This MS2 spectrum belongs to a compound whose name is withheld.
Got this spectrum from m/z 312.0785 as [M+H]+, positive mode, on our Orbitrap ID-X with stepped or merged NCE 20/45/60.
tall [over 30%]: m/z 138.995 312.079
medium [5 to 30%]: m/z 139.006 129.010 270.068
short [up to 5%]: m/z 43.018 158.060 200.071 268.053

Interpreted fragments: 270.068 C16H13ClNO+, 138.995 C7H4ClO+, 43.018 C2H3O+. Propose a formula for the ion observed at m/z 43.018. C2H3O+. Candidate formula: C18H14ClNO2. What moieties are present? ketone, benzene ring, pyridine, aryl chloride. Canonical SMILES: CC(=O)c1c(C)c(C(=O)c2ccc(Cl)cc2)n2ccccc12.
